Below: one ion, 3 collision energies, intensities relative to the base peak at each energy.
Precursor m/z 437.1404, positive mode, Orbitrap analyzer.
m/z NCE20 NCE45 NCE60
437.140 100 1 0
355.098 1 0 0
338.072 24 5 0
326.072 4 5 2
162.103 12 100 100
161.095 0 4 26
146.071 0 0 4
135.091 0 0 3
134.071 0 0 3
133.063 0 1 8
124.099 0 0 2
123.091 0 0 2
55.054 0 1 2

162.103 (C9H12N3+) becomes the base peak at high energy, while 437.140 (C20H26ClN4O3S+) holds that role at low energy.
- What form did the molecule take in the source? [M+H]+
- Exercise: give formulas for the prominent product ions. 338.072 C15H17ClN3O2S+; 162.103 C9H12N3+; 161.095 C9H11N3+
- What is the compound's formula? C20H25ClN4O3S
- Deduced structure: CCn1c(CNC(=O)C2CCC2)nc2c1CN(S(=O)(=O)c1ccc(Cl)cc1)CC2
